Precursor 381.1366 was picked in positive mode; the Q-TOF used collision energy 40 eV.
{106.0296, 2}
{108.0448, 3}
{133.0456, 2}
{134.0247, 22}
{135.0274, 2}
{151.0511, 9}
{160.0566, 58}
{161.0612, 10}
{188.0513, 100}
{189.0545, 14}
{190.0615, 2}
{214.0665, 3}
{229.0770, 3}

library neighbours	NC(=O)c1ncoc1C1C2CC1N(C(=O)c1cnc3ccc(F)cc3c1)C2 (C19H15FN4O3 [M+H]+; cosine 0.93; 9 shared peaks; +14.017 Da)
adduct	[M+H]+
formula	C20H17FN4O3
precursor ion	C20H18FN4O3+
fragments	188.0513 C11H7FNO+; 160.0566 C10H7FN+; 108.0448 C6H6NO+
rdbe	14
smiles	Cc1nc2cc(F)ccc2cc1C(=O)N1CC2CC1C2c1ocnc1C(N)=O
